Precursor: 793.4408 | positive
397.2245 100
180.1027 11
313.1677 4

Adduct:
[2M+H]+
Uncharged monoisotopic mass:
396.2161
Proposed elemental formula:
C22H28N4O3
Identify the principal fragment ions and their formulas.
397.2245 C22H29N4O3+, 313.1677 C17H21N4O2+, 180.1027 C10H14NO2+
Structural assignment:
CC(C)(C)c1nc(-c2ccc(NC(=O)C3CCN(C(=O)C4CC4)CC3)cc2)no1
Which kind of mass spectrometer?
Bruker timsTOF Pro 2
Energy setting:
40 eV
Collision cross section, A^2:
291.1
